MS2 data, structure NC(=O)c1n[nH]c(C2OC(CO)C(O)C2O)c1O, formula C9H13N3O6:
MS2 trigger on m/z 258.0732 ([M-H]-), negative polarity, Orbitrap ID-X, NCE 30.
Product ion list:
**strong** 168.041
**medium** 98.024,125.035,169.025,150.031,41.998,198.052,123.009
**weak** 79.018,151.015
